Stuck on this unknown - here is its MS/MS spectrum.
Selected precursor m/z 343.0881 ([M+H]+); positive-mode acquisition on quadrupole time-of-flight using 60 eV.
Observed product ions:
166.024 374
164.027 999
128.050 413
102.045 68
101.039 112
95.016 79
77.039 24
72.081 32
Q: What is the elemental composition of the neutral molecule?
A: C15H19ClN2O3S
Q: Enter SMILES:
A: CC(CS(C)(=O)=O)N(C)C(=O)Cc1c[nH]c2cc(Cl)ccc12
